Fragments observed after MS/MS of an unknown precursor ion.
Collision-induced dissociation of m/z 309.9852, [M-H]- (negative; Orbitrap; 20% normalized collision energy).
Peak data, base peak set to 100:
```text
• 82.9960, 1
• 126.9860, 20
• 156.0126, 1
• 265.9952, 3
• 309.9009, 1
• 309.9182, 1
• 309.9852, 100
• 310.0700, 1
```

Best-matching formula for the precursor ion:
C12H8NO5S2-
Write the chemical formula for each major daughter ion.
126.9860 C5H3O2S-
Seeing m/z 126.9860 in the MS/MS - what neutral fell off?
C7H5NO3S
Determine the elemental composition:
C12H9NO5S2
Which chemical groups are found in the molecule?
carboxylic acid, amide, sulfonamide, benzene ring, thiophene
Identify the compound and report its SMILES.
O=C(O)c1ccc(C(=O)NS(=O)(=O)c2ccccc2)s1
